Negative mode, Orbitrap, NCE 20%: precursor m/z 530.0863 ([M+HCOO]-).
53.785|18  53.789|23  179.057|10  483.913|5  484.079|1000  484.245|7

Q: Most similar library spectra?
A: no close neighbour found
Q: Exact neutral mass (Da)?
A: 485.0882
Q: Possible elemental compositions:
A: C20H17Cl2N9O2 (-0.3 ppm), C12H22F6NO10P (-0.9 ppm), C23H18ClF2N5OS (-1.6 ppm), C17H17ClF5N5O4 (-1.7 ppm), C15H19ClF3N7O4S (+4.4 ppm); 207 CHNOPSFCl formulas within 5 ppm
Q: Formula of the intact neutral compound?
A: C20H17Cl2N9O2
Q: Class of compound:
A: Diazines / Pyrimidines and pyrimidine derivatives
Q: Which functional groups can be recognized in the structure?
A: nitro, benzene ring, pyridine, imidazole, pyrimidine, aryl chloride
Q: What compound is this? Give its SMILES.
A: Nc1nc(NCCNc2ncc(-n3ccnc3)c(-c3ccc(Cl)cc3Cl)n2)ccc1[N+](=O)[O-]
